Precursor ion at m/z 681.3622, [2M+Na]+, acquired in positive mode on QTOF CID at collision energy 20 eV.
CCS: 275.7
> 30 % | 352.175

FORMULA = C17H23N5O2
FRAGMENTS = 352.175 C17H23N5NaO2+
